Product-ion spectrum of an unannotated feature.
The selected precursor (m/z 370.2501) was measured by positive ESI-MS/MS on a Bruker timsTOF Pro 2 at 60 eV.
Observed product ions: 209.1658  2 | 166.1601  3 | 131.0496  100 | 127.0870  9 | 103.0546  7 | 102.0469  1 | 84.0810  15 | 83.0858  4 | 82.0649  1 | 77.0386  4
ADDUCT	[M+H]+
FORMULA	C22H31N3O2
SMILES	CN(Cc1cc2ccccc2o1)C(=O)NC1CCN(C2CCCCC2)CC1
